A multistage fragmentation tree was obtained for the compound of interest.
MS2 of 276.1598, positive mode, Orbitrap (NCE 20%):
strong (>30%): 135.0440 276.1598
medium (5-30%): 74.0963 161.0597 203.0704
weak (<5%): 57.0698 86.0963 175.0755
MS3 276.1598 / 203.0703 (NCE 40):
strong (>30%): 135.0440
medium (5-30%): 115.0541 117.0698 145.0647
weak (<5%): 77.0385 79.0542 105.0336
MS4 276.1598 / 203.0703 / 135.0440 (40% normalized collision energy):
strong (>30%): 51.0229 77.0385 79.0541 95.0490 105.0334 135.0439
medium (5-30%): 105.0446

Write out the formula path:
C16H22NO3+, minus C4H11N gives C12H11O3+, minus C4H4O gives C8H7O2+
Question: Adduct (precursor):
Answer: [M+H]+
Question: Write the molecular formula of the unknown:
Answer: C16H21NO3
Question: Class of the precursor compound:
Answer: Benzodioxoles
Question: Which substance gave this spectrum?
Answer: 4,5-Dihydropiperlonguminine
Question: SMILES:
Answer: CC(C)CNC(=O)C=CCCc1ccc2c(c1)OCO2
